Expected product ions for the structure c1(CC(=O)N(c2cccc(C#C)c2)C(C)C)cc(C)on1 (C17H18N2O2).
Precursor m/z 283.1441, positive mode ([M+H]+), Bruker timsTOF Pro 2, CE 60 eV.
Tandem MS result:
91.055 / 100; 96.045 / 94; 101.039 / 88; 118.066 / 84; 117.058 / 84; 130.066 / 56; 169.077 / 53; 75.024 / 49; 154.066 / 43; 143.074 / 38; 89.039 / 36; 115.055 / 36; 127.055 / 35; 116.050 / 27; 167.074 / 23; 128.063 / 18; 168.069 / 17; 182.086 / 15; 74.016 / 15
